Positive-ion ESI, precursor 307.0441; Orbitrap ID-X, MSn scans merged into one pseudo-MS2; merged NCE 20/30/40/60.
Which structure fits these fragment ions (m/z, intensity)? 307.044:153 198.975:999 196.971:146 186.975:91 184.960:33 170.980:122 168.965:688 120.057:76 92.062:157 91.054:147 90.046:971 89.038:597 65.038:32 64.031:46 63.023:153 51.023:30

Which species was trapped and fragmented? [M+H]+. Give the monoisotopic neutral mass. 306.0368. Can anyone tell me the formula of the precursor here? C14H16BrN2O+. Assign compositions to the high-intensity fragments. 198.975 C8H8BrO+; 170.980 C7H8Br+; 168.965 C7H6Br+; 92.062 C7H8+; 91.054 C7H7+; 90.046 C7H6+; 89.038 C7H5+; 63.023 C5H3+. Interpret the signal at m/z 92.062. C7H8+. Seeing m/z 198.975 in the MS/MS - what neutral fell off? C6H8N2. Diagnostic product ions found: 91.054 = benzyl/tropylium. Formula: C14H15BrN2O. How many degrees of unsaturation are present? 8. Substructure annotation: methoxy, secondary amine, benzene ring, pyridine, aryl bromide. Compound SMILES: c1(CNCc2cc(Br)ccc2OC)ccccn1.
